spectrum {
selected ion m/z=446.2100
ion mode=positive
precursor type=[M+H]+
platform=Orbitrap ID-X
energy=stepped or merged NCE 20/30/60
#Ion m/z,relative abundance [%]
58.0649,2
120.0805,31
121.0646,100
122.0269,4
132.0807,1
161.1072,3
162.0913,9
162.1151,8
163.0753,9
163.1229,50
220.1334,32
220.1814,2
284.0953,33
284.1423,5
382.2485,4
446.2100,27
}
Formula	C23H31N3O4S
Smiles	COc1ccc(CCC(=O)NCCCS(=O)(=O)N2CCN(c3ccccc3)CC2)cc1
